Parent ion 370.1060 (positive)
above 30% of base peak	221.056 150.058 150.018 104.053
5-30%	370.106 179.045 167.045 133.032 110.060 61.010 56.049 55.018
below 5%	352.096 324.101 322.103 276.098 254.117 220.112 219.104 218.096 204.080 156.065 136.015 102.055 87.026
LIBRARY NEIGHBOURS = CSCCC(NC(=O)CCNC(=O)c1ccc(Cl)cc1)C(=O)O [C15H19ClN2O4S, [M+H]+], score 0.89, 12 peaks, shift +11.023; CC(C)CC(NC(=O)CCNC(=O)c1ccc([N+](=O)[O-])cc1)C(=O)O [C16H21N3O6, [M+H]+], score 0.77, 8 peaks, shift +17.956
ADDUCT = [M+H]+
NEUTRAL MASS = 369.0995
CANDIDATE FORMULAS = C12H23ClF3NO4S (-0.3 ppm), C14H14F3N7S (+1.0 ppm), C15H19N3O6S (-2.0 ppm), C11H21ClFN7S2 (+4.0 ppm), C19H19N3OS2 (+4.8 ppm); 59 CHNOPSFCl formulas within 5 ppm
FORMULA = C15H19N3O6S
PRECURSOR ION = C15H20N3O6S+
SMILES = CSCCC(NC(=O)CCNC(=O)c1ccc([N+](=O)[O-])cc1)C(=O)O
INSTRUMENT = Orbitrap ID-X
COLLISION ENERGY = NCE 15/20/60 merged
